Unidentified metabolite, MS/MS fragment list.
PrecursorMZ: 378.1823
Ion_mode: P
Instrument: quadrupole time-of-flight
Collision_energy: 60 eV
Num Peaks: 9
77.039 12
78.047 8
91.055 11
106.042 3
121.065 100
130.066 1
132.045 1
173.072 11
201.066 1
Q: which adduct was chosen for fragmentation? [M+H]+
Formula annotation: C22H23N3O3
Which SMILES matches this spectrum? C=CCN(Cc1ccc(OC)cc1)C(=O)CCc1nc2ccccc2c(=O)[nH]1
